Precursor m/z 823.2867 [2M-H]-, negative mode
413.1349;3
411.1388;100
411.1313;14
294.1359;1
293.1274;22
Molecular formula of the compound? C22H24N2O4S. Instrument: Bruker timsTOF Pro 2. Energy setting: 20/40/60 eV combined. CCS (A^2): 265.8.
